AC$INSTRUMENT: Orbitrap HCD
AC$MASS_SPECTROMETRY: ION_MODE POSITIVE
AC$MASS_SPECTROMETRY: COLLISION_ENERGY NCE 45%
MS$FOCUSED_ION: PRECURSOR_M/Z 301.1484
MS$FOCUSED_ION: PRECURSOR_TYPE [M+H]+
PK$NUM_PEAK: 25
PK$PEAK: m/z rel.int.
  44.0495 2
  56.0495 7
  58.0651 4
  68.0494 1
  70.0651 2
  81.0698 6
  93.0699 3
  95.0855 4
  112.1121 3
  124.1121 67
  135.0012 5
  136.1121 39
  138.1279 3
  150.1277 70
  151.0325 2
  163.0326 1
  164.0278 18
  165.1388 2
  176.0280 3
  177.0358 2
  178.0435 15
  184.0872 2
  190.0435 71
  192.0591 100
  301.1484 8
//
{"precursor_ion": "C16H21N4S+", "fragments": "192.0591 C9H10N3S+; 190.0435 C9H8N3S+; 150.1277 C10H16N+; 136.1121 C9H14N+; 124.1121 C8H14N+", "formula": "C16H20N4S", "rdbe": "9", "smiles": "c1nc(N2CC(N3CC4CCCC4C3)C2)c2ccsc2n1"}
